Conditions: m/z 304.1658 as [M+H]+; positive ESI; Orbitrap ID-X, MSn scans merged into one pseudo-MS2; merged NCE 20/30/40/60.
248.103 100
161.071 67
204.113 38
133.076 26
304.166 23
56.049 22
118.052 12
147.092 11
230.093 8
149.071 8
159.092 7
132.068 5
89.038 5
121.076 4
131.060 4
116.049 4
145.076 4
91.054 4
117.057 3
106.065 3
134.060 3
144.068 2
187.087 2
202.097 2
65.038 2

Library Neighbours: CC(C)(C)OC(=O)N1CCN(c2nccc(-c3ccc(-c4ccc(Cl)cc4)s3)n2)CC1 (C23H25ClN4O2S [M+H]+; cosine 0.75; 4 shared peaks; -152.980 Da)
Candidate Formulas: C16H21N3O3 (+0.8 ppm), C13H25ClF3NO (+2.8 ppm), C13H22FN3O4 (-3.0 ppm), C12H25F3NO2P (+3.4 ppm), C11H22ClN7O (+3.6 ppm); 11 CHNOPSFCl formulas within 5 ppm
Formula: C16H21N3O3
Neutral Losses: C4H8 (butene) to 248.103; C5H8O2 (a Boc group, as isobutene + CO2) to 204.113
Groups: lactam, carbamate, pyridine, piperidine
Smiles: CC(C)(C)OC(=O)N1CCC2(CC1)C(=O)Nc1ncccc12
